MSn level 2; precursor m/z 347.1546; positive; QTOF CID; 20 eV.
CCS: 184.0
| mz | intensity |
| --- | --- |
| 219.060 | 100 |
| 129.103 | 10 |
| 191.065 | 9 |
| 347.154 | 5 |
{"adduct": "[M+H]+", "candidate_formulas": "C14H23FN4O3S (-0.5 ppm), C17H22N4O2S (+2.8 ppm), C14H26N4O2S2 (-6.9 ppm), C13H24F2O8 (+9.8 ppm); 69 CHNOPSFCl formulas within 10 ppm", "formula": "C17H22N4O2S", "rdbe": "9", "groups": "amide; nitrile; thioether; pyridine; piperidine", "smiles": "Cc1nc(SCC(=O)N2CCCC(C(N)=O)C2)c(C#N)c(C)c1C"}
